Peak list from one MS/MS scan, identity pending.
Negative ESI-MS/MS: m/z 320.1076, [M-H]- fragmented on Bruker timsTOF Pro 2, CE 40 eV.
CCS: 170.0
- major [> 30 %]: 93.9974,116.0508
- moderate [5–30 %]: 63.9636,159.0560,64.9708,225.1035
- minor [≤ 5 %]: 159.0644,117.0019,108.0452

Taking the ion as [M-H]-, the neutral mass is 320.1076 + 1.0073 = 321.1149 Da.
52 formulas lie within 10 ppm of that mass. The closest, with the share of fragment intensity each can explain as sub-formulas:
C15H19N3O3S +0.5 ppm, 100%
C9H20N7O2PS +3.7 ppm, 100%
C13H24NO4PS -4.6 ppm, 100%
Tie-break: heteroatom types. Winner C15H19N3O3S (+0.5 ppm, RDBE 8); runner-up C9H20N7O2PS needs more element kinds.
Fragment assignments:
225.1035 C14H13N2O-, loss of CH5NO2S
159.0560 C9H7N2O-, loss of C6H11NO2S
117.0019 C4H5O2S-, loss of C11H13N3O
116.0508 C8H6N-, loss of C7H12N2O3S
93.9974 CH4NO2S-, loss of C14H14N2O
64.9708 HO2S-, loss of C15H17N3O
63.9636 O2S-, loss of C15H18N3O
Rough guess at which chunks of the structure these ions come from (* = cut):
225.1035 *CC1CCCN1C(=O)c1cc2ccccc2[nH]1
159.0560 *N(*)C(=O)c1cc2ccccc2[nH]1
116.0508 *c1cc2ccccc2[nH]1
93.9974 *S(=O)(=O)NC
Best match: CNS(=O)(=O)CC1CCCN1C(=O)c1cc2ccccc2[nH]1 [C15H19N3O3S]
